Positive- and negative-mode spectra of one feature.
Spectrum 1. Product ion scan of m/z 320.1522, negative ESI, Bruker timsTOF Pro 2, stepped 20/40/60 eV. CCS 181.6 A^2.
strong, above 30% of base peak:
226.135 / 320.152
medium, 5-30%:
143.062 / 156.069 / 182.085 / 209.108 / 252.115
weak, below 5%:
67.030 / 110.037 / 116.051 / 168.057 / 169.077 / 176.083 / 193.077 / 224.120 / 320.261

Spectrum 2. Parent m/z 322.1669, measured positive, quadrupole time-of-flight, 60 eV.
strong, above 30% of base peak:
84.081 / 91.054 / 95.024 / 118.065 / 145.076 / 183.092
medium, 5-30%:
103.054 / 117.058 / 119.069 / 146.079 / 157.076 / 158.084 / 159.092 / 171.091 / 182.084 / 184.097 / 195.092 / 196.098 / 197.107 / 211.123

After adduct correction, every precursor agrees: 321.1595 from 320.1522 as [M-H]-, 321.1596 from 322.1669 as [M+H]+.
FORMULA	C18H19N5O
FRAGMENTS	from the [M+H]+ precursor, 183.092 C12H11N2+; 145.076 C9H9N2+; 118.065 C8H8N+; 95.024 C4H3N2O+; 84.081 C5H10N+
SMILES	O=C(c1cn[nH]c1)N1CCCCC1c1nc(-c2ccccc2)c[nH]1
